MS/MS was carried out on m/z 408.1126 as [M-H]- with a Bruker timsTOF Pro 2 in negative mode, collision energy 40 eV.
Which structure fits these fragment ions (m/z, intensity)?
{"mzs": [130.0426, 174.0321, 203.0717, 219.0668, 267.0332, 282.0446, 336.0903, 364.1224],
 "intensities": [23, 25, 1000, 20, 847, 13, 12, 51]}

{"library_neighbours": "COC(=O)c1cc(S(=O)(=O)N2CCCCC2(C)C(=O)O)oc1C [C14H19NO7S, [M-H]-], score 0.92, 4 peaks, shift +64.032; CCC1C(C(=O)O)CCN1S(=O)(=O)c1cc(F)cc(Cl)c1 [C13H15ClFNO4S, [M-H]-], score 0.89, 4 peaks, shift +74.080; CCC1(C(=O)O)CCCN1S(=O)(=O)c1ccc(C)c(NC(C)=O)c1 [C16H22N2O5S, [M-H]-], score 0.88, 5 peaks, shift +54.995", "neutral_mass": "409.1195", "formula": "C19H23NO7S", "groups": "carboxylic acid, ester, sulfonamide, benzene ring, furan", "smiles": "CCOC(=O)c1oc2ccc(S(=O)(=O)N3CCCCCC3C(=O)O)cc2c1C"}
